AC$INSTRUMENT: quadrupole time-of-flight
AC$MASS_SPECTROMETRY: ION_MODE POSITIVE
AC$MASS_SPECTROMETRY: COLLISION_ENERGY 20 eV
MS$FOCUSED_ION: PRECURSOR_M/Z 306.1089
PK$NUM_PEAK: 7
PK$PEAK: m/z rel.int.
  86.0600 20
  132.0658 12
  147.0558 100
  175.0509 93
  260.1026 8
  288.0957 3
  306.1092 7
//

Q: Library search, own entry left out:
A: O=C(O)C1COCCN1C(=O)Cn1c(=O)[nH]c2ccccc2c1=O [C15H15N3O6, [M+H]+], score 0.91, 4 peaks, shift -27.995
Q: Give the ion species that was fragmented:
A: [M+H]+
Q: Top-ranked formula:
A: C14H15N3O5
Q: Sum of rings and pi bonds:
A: 9
Q: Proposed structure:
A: O=C(O)C1COCCN1C(=O)Cn1c(=O)[nH]c2ccccc21
Q: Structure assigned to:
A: 4-[2-(2-oxo-2,3-dihydro-1H-1,3-benzodiazol-1-yl)acetyl]morpholine-3-carboxylic acid
